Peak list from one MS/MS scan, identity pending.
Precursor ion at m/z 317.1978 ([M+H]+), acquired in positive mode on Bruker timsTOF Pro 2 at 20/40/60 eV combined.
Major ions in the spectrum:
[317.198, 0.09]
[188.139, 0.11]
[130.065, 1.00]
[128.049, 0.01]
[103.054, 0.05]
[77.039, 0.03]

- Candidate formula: C17H24N4O2
- Deduced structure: CN(CC(N)=O)CC1CN(Cc2cccc3[nH]ccc23)CCO1
